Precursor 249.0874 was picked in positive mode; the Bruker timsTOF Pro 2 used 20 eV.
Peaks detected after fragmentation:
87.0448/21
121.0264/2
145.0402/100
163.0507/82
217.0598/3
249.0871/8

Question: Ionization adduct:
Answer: [M+H]+
Question: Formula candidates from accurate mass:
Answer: C12H12N2O4 (+1.7 ppm), C7H12F4N2O3 (+6.9 ppm), C6H14F2N2O6 (-7.5 ppm), C10H9FN6O (-8.3 ppm); 20 CHNOPSFCl formulas within 10 ppm
Question: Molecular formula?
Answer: C12H12N2O4
Question: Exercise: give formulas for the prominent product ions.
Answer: 163.0507 C8H7N2O2+, 145.0402 C8H5N2O+
Question: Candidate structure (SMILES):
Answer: COCCc1nc(-c2ccc(C(=O)O)cc2)no1
